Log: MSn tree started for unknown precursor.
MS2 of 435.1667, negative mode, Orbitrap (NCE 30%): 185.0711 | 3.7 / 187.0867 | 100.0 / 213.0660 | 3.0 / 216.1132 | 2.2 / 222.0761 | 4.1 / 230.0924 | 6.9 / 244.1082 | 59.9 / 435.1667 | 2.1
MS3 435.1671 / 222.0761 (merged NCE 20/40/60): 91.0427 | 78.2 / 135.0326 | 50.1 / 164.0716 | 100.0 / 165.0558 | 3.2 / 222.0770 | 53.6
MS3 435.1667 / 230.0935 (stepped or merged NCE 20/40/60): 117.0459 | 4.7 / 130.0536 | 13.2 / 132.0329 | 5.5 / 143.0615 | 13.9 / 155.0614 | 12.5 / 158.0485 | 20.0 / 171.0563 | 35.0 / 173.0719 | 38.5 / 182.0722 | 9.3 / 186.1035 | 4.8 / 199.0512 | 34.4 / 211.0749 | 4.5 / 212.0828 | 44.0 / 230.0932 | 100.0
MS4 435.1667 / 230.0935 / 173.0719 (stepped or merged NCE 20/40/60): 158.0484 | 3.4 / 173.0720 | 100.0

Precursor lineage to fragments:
C23H23N4O5-, minus C11H11NO3 gives C12H12N3O2-, minus C2H3NO gives C10H9N2O-
The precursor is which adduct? [M-H]-
Proposed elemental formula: C23H24N4O5
2D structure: CCOC(=O)c1cccc(NC(=O)Cn2c(=O)c(CCC(=O)NC)nc3ccccc32)c1
Q: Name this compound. ETHYL 3-(2-{3-[2-(METHYLCARBAMOYL)ETHYL]-2-OXO-1,2-DIHYDROQUINOXALIN-1-YL}ACETAMIDO)BENZOATE
